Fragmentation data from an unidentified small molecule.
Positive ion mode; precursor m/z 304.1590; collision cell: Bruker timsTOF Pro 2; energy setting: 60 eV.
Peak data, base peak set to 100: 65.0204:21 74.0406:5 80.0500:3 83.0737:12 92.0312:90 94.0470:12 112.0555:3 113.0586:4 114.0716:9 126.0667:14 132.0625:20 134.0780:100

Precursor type [M+H]+; M(neutral) = 304.1590 - 1.0073 = 303.1517 Da.
Formula: C12H19F2N5O2, +3.4 ppm, RDBE 5 (one of 20 candidates at 10 ppm).
Candidate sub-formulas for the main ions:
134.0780 C6H10F2N+, loss of C6H10N4O2
132.0625 C6H8F2N+, loss of C6H12N4O2
126.0667 C5H8N3O+, loss of C7H12F2N2O
114.0716 C6H9FN+, loss of C6H11FN4O2
94.0470 C3H6F2N+, loss of C9H14N4O2
92.0312 C3H4F2N+, loss of C9H16N4O2
83.0737 C5H9N+, loss of C7H11F2N4O2
74.0406 C3H5FN+, loss of C9H15FN4O2
65.0204 C2H3F2+, loss of C10H17N5O2
Parts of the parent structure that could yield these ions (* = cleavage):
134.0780 *C1CCN(CC(F)F)C1
132.0625 *C1CCN(CC(F)F)C1
126.0667 *Nc1cn(C)nc1OC
83.0737 *CN1CCC(*)C1
The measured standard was 1-[1-(2,2-difluoroethyl)pyrrolidin-3-yl]-3-(3-methoxy-1-methyl-1H-pyrazol-4-yl)urea (C12H19F2N5O2), SMILES COc1nn(C)cc1NC(=O)NC1CCN(CC(F)F)C1.
